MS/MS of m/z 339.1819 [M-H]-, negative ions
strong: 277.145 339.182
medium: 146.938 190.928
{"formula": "C19H24N4O2", "fragments": "277.145 C17H17N4-", "smiles": "CCc1nn2c(NCCOCCO)cc(C)nc2c1-c1ccccc1", "name": "2-(2-((2-ethyl-5-methyl-3-phenylpyrazolo[1,5-a]pyrimidin-7-yl)amino)ethoxy)ethanol", "instrument": "Orbitrap ID-X", "collision_energy": "NCE 20%"}
